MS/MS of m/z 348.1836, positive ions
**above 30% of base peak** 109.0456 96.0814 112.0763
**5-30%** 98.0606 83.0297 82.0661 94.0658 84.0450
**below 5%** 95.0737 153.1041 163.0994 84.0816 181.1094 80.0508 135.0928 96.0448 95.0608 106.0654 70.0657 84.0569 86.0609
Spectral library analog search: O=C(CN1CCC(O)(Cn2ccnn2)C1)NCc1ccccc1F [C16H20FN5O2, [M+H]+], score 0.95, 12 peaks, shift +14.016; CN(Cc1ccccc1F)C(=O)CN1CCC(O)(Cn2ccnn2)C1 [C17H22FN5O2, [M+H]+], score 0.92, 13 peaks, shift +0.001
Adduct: [M+H]+
Monoisotopic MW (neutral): 347.1758
Which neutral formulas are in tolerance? C18H26N3O2P (+0.2 ppm), C9H24ClF2N9O (+0.8 ppm), C17H22FN5O2 (+1.6 ppm), C17H25N5OS (-4.8 ppm), C17H27F2NO2S (+9.4 ppm); 40 CHNOPSFCl formulas within 10 ppm
Give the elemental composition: C17H22FN5O2
Which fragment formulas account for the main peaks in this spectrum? 112.0763 C6H10NO+, 109.0456 C7H6F+, 98.0606 C5H8NO+, 96.0814 C6H10N+, 84.0450 C4H6NO+, 82.0661 C5H8N+
Can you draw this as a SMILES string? c1(CN(C)C(=O)CN2CCC(O)(Cn3ccnn3)C2)ccc(F)cc1
Instrument: Bruker timsTOF Pro 2
CE: 60 eV
Collision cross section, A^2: 182.4
